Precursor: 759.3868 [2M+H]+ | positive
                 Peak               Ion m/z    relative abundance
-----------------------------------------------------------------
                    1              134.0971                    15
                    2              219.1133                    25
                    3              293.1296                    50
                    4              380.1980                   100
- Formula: C22H25N3O3
- What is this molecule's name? 1-(2-methyl-2,3-dihydro-1H-indol-1-yl)-2-{[3-(morpholine-4-carbonyl)phenyl]amino}ethan-1-one
- Compound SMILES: CC1Cc2ccccc2N1C(=O)CNc1cccc(C(=O)N2CCOCC2)c1
- Instrument: Bruker timsTOF Pro 2
- Which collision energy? 40 eV
- Collision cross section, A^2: 272.3
